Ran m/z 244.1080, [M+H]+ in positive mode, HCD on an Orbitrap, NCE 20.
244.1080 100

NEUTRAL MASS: 243.1008
CANDIDATE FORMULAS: C13H13N3O2 (-0.2 ppm), C8H14ClN7 (+3.3 ppm), C8H16F3N3S (-4.0 ppm), C10H14FN3O3 (-4.9 ppm); 7 CHNOPSFCl formulas within 5 ppm
FORMULA: C13H13N3O2
